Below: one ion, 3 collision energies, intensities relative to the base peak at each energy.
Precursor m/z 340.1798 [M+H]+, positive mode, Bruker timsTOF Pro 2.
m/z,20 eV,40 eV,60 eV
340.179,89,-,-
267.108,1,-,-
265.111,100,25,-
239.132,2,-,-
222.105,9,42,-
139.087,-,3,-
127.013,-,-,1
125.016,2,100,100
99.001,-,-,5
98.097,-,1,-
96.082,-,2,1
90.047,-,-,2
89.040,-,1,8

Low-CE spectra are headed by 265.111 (C14H18ClN2O+); high-CE spectra are headed by 125.016 (C7H6Cl+).
Formula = C17H26ClN3O2
Smiles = C(C)(CO)NC(=O)NCC1CCN(Cc2ccccc2Cl)CC1
